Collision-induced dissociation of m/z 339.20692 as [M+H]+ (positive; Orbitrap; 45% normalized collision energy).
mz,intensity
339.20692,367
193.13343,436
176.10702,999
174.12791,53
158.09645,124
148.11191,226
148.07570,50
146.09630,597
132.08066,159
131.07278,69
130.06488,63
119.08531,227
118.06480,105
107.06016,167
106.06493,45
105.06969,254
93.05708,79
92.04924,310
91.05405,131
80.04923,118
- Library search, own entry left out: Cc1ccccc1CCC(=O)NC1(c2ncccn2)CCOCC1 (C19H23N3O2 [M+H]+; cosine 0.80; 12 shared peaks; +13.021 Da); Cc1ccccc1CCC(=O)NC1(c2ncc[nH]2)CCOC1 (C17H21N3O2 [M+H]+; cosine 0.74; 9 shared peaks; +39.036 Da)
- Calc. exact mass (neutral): 338.1994
- Formula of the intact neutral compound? C21H26N2O2
- Annotated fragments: 193.13343 C11H17N2O+, 176.10702 C11H14NO+, 146.09630 C10H12N+
- Do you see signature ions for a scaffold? 91.05405 = benzyl/tropylium
- Predicted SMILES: Cc1ccccc1CCC(=O)NC(c1cccnc1)C1CCOCC1
